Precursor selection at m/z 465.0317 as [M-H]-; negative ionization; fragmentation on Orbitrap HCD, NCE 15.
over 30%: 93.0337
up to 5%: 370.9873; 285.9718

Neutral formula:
C19H19IN2O4
Ion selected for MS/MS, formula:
C19H18IN2O4-
Proposed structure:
Cc1cc(I)ccc1NC(=O)C1CC(O)CN1C(=O)Oc1ccccc1
